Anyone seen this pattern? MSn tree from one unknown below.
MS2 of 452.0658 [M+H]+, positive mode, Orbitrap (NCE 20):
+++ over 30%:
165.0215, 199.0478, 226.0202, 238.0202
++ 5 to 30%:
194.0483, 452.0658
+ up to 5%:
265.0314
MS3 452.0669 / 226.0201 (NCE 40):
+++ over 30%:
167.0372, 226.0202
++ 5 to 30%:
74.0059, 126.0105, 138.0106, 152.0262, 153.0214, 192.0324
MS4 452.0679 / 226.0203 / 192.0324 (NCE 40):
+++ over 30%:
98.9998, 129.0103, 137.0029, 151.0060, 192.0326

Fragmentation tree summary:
C18H14ClF3N7S+, minus C9H5F3N4 gives C9H9ClN3S+, minus H2S gives C9H7ClN3+
{"formula": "C18H13ClF3N7S", "smiles": "Cn1c(SCc2nnnn2-c2ccc(C(F)(F)F)cc2)nnc1-c1ccccc1Cl"}
